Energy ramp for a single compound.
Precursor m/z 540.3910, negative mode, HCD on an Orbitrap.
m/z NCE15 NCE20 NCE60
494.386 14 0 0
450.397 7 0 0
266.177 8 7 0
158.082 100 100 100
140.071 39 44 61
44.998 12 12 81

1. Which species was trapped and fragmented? [M+HCOO]-
2. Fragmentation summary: 494.386 C29H52NO5-; 158.082 C7H12NO3-; 140.071 C7H10NO2-; 44.998 CHO2-
3. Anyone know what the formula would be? C29H53NO5
4. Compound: orlistat
5. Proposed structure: CCCCCCCCCCCC(CC1OC(=O)C1CCCCCC)OC(=O)C(CC(C)C)NC=O
